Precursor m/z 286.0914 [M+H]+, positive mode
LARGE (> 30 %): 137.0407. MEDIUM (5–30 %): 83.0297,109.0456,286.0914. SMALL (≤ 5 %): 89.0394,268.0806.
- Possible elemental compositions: C13H16FNO3S (+2.2 ppm), C11H18F3NS2 (+3.0 ppm), C14H9F2N5 (+5.3 ppm); 27 CHNOPSFCl formulas within 10 ppm
- Which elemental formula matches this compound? C13H16FNO3S
- Resolved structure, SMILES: Cc1ccc(C(=O)NCC2CCCS2(=O)=O)c(F)c1
- Instrument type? Bruker timsTOF Pro 2
- Which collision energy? stepped 20/40/60 eV
- Collision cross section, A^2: 159.2
